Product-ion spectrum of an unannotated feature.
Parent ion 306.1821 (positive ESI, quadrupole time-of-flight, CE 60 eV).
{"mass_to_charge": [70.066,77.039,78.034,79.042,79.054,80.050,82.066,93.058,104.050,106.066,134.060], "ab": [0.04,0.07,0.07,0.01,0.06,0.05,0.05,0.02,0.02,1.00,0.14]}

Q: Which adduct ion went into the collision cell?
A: [M+H]+
Q: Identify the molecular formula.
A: C16H23N3O3
Q: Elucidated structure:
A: CCN(CC(=O)O)C1CC(NC(=O)CCc2ccncc2)C1
